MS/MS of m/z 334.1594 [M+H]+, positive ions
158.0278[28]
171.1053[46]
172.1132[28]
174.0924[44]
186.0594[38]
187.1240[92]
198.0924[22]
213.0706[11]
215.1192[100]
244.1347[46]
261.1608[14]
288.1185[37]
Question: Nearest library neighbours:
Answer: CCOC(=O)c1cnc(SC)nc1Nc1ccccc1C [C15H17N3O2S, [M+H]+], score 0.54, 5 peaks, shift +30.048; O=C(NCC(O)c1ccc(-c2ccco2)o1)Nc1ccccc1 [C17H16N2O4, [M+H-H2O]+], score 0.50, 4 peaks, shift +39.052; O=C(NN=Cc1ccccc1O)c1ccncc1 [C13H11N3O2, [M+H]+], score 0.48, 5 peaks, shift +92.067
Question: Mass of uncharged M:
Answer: 333.1511
Question: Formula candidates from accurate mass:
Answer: C14H24FN3O3S (-0.4 ppm), C17H20F5N (+1.6 ppm), C17H23N3O2S (+3.1 ppm), C15H25FNO4P (+4.8 ppm); 24 CHNOPSFCl formulas within 5 ppm
Question: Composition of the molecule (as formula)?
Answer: C17H23N3O2S
Question: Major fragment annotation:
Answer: 244.1347 C15H18NO2+; 215.1192 C13H15N2O+; 187.1240 C12H15N2+; 186.0594 C8H12NO2S+; 171.1053 C12H13N+
Question: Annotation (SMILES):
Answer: CCOC(=O)C1=C(C)NC(SC)=NC1c1ccc(N(C)C)cc1
Question: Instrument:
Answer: Orbitrap ID-X
Question: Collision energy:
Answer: NCE 30%
